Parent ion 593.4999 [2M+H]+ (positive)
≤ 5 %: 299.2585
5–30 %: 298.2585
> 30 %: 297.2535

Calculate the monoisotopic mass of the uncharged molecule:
296.2464
Which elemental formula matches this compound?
C17H32N2O2
Molecular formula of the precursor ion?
C34H65N4O4+
Interpreted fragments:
297.2535 C17H33N2O2+
Instrument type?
Bruker timsTOF Pro 2
Which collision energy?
20 eV
CCS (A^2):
250.4
